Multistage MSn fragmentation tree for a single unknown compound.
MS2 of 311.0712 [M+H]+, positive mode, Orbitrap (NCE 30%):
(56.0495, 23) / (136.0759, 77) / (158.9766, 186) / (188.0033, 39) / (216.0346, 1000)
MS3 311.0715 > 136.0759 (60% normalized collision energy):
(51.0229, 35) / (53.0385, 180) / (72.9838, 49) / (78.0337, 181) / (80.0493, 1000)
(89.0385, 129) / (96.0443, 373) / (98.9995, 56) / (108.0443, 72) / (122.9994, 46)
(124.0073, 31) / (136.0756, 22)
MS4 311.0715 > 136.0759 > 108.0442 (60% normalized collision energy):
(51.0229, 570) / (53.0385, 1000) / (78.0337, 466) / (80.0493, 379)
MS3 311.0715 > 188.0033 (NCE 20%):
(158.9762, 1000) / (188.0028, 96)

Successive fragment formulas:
C15H17Cl2N2O+ -(C7H7Cl2N)-> C8H10NO+ -(C2H4)-> C6H6NO+
C15H17Cl2N2O+ -(C7H9NO)-> C8H8Cl2N+
1. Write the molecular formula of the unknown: C15H16Cl2N2O
2. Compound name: N-(2,3-dichlorobenzyl)-3-(pyridin-2-yloxy)propan-1-amine
3. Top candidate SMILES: Clc1cccc(CNCCCOc2ccccn2)c1Cl
